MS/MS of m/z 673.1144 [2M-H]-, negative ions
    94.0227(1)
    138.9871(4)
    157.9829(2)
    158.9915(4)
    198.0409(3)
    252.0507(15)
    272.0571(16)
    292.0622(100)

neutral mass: 337.0596
formula: C13H14F3NO4S
precursor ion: C26H27F6N2O8S2-
smiles: CC1(CC(F)F)CN(S(=O)(=O)c2ccc(C(=O)O)c(F)c2)C1
name: 4-{[3-(2,2-difluoroethyl)-3-methylazetidin-1-yl]sulfonyl}-2-fluorobenzoic acid
instrument: Bruker timsTOF Pro 2
collision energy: 60 eV
ccs: 232.1
